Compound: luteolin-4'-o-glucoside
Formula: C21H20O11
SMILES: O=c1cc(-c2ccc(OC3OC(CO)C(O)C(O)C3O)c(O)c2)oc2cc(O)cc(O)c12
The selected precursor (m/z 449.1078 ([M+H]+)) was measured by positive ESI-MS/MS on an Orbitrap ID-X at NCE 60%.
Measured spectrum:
287.0556[1.00]; 153.0181[0.08]; 135.0441[0.02]
